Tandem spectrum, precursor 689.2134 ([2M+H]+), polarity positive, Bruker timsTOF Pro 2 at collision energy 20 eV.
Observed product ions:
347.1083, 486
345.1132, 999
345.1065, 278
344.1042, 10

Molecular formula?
C17H17ClN4O2
